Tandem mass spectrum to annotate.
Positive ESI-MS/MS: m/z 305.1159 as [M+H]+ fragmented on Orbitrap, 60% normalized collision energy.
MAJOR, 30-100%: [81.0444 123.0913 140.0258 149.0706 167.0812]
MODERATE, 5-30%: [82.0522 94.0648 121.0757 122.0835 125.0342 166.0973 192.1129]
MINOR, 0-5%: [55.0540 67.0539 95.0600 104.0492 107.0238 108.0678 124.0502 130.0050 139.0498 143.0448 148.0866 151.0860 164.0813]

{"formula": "C15H17ClN4O", "smiles": "CC(NC(=O)c1cnc2n1CCCC2)c1ccc(Cl)cn1"}
